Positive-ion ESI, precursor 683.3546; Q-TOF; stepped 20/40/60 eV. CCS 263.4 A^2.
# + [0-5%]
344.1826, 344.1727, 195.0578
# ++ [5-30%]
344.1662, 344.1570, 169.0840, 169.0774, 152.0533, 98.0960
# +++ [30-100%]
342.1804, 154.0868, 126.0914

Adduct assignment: [2M+H]+
Neutral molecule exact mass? 341.1739
Neutral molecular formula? C19H23N3O3
Can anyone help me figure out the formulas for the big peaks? 342.1804 C19H24N3O3+, 169.0774 C11H9N2+, 154.0868 C8H12NO2+, 126.0914 C7H12NO+, 98.0960 C6H12N+
Best-matching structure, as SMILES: n1c(-c2ccc(NC(=O)CN3CCCCCC3=O)cc2)oc(C)c1C
Give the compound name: N-[4-(4,5-dimethyl-1,3-oxazol-2-yl)phenyl]-2-(2-oxoazepan-1-yl)acetamide
